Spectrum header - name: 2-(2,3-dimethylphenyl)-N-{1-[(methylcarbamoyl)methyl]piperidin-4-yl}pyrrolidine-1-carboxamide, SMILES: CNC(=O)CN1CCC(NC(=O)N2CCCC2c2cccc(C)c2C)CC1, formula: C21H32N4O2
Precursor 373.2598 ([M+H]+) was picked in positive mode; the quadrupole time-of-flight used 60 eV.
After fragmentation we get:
#mass/charge	relative abundance
105.070	88
119.086	20
129.070	24
131.086	21
133.065	100
139.087	88
144.094	33
159.117	29
Ion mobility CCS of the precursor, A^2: 195.8
